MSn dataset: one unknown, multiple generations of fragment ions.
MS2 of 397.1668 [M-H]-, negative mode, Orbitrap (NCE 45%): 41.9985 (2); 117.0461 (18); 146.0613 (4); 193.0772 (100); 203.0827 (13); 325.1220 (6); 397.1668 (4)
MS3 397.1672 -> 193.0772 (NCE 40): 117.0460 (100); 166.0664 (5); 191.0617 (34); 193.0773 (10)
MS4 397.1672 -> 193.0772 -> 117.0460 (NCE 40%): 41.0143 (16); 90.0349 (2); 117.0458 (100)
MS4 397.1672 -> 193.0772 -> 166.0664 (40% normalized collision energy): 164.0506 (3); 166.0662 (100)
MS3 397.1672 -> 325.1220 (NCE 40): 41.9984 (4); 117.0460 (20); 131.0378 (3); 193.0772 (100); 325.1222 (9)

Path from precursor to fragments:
C24H21N4O2- -(C11H12N2O2)-> C13H9N2- -(C6H4)-> C7H5N2-
C24H21N4O2- -(C11H12N2O2)-> C13H9N2- -(CHN)-> C12H8N-
formula	C24H22N4O2
smiles	CN(C)C(=O)Cc1ccc(NC(=O)c2ccc(-n3cnc4ccccc43)cc2)cc1
